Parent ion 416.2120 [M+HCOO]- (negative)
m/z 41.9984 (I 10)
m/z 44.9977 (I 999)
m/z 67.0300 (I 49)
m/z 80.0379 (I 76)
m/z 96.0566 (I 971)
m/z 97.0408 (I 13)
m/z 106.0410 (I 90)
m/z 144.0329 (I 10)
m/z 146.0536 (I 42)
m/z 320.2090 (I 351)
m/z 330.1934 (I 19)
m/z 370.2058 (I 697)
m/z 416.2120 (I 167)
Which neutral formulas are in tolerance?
C17H27F2N5O2 (+1.4 ppm), C20H29N5S (-1.5 ppm), C14H28F3N5O3 (-1.7 ppm), C13H34N5O3PS (+4.8 ppm); 22 CHNOPSFCl formulas within 5 ppm
Predicted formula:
C17H27F2N5O2
Q: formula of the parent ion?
C18H28F2N5O4-
Substructure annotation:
tertiary amine, urea, morpholine, imidazole
Inferred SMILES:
O=C(NCc1nccn1C(F)F)NCC1(N2CCOCC2)CCCCC1
MS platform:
Orbitrap ID-X, MSn scans merged into one pseudo-MS2
Collision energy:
merged NCE 15/20/40/60
